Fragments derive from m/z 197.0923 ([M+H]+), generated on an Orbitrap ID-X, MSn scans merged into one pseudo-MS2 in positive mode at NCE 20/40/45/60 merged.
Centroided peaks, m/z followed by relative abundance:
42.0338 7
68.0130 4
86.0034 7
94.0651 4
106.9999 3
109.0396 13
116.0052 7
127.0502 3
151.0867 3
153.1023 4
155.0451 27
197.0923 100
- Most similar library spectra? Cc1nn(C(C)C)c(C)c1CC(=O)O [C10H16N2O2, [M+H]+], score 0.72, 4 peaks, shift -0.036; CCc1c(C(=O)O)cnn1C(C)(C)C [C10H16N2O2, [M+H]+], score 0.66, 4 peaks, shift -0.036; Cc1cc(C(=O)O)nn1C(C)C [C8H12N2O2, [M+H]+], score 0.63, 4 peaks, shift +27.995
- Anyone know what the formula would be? C9H12N2O3
- MS2 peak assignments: 155.0451 C6H7N2O3+, 153.1023 C8H13N2O+, 151.0867 C8H11N2O+, 109.0396 C5H5N2O+, 106.9999 C5HNO2+
- Total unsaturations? 5
- Report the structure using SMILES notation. Cn1c(C(=O)O)c2n(c1=O)CCCC2
